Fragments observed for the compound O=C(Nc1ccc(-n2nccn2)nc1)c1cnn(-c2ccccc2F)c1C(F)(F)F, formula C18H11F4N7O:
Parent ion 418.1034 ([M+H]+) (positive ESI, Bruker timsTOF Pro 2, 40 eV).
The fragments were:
# large, 30-100%
257.0344	418.1056	391.0938	145.0515	118.0404
# medium, 5-30%
378.0921	371.0877	398.0987	329.0658	136.0511	351.0811	163.0619	108.0560	281.0638
# small, 0-5%
324.0701	261.0570
CCS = 190.4
